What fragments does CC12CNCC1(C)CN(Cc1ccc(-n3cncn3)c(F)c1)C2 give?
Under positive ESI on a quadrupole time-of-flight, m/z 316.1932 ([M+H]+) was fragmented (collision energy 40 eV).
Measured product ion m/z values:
strong at m/z 149.051,176.062 [C9H7FN3+].
medium at m/z 96.081 [C6H10N+],122.040 [C7H5FN+],271.135 [C15H16FN4+],316.193 [C17H23FN5+].
weak at m/z 96.024,102.034 [C7H4N+].
CCS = 178.5
